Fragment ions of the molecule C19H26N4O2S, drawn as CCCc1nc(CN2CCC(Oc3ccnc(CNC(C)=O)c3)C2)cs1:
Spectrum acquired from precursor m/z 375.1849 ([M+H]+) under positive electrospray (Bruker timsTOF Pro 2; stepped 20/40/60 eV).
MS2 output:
<mz>375.1856 211.1082 209.1112 167.0821 142.0490 140.0533 125.0715 125.0295 70.9950</mz>
<relInt>11 6 100 4 4 78 3 3 17</relInt>
<annotation>"C19H27N4O2S+" "" "C11H17N2S+" "C8H11N2O2+" "" "C7H10NS+" "C6H9N2O+" "C6H7NS+" ""</annotation>
